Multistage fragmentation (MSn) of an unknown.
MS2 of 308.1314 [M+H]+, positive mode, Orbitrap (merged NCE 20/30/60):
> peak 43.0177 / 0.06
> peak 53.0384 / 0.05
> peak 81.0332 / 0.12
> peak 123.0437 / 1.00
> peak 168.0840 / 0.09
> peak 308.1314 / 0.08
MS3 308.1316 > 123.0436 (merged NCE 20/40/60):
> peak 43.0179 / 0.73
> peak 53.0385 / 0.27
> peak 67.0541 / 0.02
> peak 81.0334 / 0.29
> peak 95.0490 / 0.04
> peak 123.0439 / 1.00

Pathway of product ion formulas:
C16H22NO3S+ -(C9H15NOS)-> C7H7O2+
- From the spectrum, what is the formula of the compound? C16H21NO3S
- Top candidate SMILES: Cc1cc(C(=O)NCCC(CCO)c2cccs2)c(C)o1
